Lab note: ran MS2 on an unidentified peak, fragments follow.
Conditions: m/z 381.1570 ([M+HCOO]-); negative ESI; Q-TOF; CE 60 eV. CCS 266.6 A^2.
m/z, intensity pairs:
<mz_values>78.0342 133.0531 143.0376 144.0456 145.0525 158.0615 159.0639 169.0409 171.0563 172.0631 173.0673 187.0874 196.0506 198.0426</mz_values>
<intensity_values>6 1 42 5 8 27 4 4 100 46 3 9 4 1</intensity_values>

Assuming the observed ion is [M+HCOO]-, M is 381.1570 - 44.9982 = 336.1588 Da.
Even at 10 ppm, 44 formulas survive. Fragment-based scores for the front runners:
C19H20N4O2 +0.5 ppm, 100%
C12H20N10S -1.5 ppm, 100%
C17H19F3N4 +7.8 ppm, 100%
C15H16N10 +8.5 ppm, 100%
Tie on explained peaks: C19H20N4O2 vs C15H16N10. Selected C19H20N4O2 at +0.5 ppm, RDBE 12.
Observed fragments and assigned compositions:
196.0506 C11H6N3O-, loss of C9H15NO3
187.0874 C11H11N2O-, loss of C9H10N2O3
171.0563 C10H7N2O-, loss of C10H14N2O3
169.0409 C10H5N2O-, loss of C10H16N2O3
158.0615 C10H8NO-, loss of C10H13N3O3
144.0456 C9H6NO-, loss of C11H15N3O3
78.0342 C5H4N-, loss of C15H17N3O4
Output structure COc1cc(CNC(=O)NC(C)c2ccncc2)c2ccccc2n1, formula C19H20N4O2.
